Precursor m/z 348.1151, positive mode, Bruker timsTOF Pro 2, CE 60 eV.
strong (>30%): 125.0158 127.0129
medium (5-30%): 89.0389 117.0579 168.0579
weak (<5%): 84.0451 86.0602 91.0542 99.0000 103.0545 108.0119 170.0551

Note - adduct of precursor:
[M+H]+
Which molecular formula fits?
C14H22ClN3O3S
Any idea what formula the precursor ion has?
C14H23ClN3O3S+
Fragment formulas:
168.0579 C9H11ClN+, 125.0158 C7H6Cl+, 117.0579 C8H7N+, 108.0119 C2H6NO2S+, 89.0389 C7H5+
Characteristic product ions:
125.0158 = chlorobenzyl; 91.0542 = benzyl/tropylium
Structure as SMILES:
N1(S(=O)(=O)NCC(c2ccccc2Cl)N(C)C)CCOCC1
What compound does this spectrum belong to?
N-[2-(2-chlorophenyl)-2-(dimethylamino)ethyl]morpholine-4-sulfonamide
